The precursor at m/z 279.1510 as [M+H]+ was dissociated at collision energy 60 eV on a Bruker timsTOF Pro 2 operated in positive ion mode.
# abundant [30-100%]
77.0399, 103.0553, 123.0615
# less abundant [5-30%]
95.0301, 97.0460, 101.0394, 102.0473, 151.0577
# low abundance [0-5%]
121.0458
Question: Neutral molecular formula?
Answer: C15H19FN2O2
Question: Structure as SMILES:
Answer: Cc1cc(C(=O)N2CC(C)C(C(N)=O)C2)cc(C)c1F
